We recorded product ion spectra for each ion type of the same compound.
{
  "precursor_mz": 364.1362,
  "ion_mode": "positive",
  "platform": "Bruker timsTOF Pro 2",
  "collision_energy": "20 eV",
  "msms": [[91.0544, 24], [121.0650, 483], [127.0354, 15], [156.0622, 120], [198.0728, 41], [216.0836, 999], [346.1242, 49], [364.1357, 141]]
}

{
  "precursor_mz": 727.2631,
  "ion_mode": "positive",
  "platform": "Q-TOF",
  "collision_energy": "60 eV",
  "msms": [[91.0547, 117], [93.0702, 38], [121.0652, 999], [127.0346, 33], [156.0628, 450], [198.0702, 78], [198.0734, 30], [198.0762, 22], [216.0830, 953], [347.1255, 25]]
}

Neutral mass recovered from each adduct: 363.1289 from 364.1362 as [M+H]+; 363.1279 from 727.2631 as [2M+H]+.
{"formula": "C19H19F2NO4", "fragments": "from the [2M+H]+ precursor, 216.0830 C10H12F2NO2+, 121.0652 C8H9O+, 93.0702 C7H9+, 91.0547 C7H7+", "smiles": "C(c1cccc(F)c1F)N(CCC(=O)O)C(=O)Cc1ccccc1OC"}
